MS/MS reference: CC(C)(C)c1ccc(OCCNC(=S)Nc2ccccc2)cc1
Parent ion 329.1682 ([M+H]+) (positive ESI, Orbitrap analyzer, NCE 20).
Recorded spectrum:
44.049 26 C2H6N+
94.065 10 C6H8N+
136.022 3 C7H6NS+
138.091 11 C8H12NO+
179.064 91 C9H11N2S+
194.154 100 C12H20NO+
273.105 6 C15H17N2OS+
329.168 53 C19H25N2OS+
